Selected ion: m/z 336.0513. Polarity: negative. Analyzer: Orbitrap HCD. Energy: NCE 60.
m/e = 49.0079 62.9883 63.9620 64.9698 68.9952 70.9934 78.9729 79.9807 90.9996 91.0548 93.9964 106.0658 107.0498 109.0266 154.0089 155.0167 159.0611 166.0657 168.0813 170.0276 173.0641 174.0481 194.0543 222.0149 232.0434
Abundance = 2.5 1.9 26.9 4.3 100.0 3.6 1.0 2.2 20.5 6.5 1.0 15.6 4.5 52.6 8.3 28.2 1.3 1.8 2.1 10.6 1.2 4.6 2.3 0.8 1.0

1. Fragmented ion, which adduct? [M-H]-
2. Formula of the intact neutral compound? C13H14F3NO4S
3. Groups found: carboxylic acid, sulfonamide, benzene ring, pyrrolidine, trifluoromethyl
4. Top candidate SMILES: Cc1cccc(S(=O)(=O)N2CCC(C(=O)O)(C(F)(F)F)C2)c1
